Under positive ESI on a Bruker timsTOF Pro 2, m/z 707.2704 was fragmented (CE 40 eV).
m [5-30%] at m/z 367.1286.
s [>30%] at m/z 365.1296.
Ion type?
[2M+Na]+
Formula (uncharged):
C19H22N2O2S
